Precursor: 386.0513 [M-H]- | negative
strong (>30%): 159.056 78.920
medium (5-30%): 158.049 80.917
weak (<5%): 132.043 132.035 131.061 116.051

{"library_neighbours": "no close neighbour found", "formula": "C18H18BrN3O2", "fragments": "159.056 C9H7N2O-, 158.049 C9H6N2O-, 78.920 Br-", "groups": "amide; benzene ring; imidazole; aryl bromide", "smiles": "CC(NC(=O)CCc1ccccc1Br)c1ccc2[nH]c(=O)[nH]c2c1", "instrument": "Bruker timsTOF Pro 2", "collision_energy": "60 eV", "ccs": "181.5"}
